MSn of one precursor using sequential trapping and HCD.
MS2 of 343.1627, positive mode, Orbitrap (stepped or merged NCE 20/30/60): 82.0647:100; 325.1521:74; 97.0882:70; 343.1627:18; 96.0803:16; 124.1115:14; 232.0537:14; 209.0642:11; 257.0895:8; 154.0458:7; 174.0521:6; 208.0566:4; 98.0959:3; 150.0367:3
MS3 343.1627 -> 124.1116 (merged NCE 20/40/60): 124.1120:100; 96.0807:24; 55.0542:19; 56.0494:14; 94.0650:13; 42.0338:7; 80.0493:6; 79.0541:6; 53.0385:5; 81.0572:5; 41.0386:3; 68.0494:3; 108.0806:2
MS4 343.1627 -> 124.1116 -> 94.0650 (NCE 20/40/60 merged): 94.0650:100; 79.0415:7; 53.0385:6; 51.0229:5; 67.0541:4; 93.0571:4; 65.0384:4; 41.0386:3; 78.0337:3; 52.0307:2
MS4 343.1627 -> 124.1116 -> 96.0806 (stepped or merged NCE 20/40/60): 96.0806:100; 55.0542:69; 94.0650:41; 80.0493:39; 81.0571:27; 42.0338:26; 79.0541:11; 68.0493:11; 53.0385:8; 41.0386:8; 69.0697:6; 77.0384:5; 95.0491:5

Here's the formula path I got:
C17H22F3N2O2+ -(C9H8F3NO2)-> C8H14N+ -(C2H6)-> C6H8N+
C17H22F3N2O2+ -(C9H8F3NO2)-> C8H14N+ -(C2H4)-> C6H10N+
Q: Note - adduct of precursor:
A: [M+H]+
Q: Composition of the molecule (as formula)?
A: C17H21F3N2O2
Q: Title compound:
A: 3-(3-hydroxy-3-methylpiperidin-1-yl)-1-[2-(trifluoromethyl)phenyl]pyrrolidin-2-one
Q: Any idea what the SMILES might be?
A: CC1(O)CCCN(C2CCN(c3ccccc3C(F)(F)F)C2=O)C1
